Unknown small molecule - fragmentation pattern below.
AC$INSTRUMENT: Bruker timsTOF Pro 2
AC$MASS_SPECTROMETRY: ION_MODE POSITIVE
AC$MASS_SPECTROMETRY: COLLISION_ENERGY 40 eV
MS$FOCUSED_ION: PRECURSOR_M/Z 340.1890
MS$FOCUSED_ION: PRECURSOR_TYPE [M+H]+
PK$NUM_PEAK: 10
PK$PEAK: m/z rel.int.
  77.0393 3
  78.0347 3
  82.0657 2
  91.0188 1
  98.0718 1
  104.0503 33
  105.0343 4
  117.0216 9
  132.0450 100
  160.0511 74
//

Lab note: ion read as [M+H]+, so M = 340.1890 - 1.0073 = 339.1817 Da.
Entry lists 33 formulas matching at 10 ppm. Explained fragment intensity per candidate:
C14H22FN7O2 -0.5 ppm, 100%
C17H21N7O +2.8 ppm, 100%
C21H25NO3 -5.1 ppm, 100%
No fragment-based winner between C17H21N7O and C21H25NO3; C17H21N7O is assigned (+2.8 ppm, RDBE 11).
The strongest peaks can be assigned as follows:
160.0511 C8H6N3O+, loss of C9H16N4
105.0343 C7H5O+, loss of C10H17N7; benzoyl
77.0393 C6H5+, loss of C11H17N7O; phenyl
Candidate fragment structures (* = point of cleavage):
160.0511 *C(=O)c1ccc2c(c1)nnn2C
The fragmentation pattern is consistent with CCn1cnnc1C1CCN(C(=O)c2ccc3c(c2)nnn3C)CC1, formula C17H21N7O.
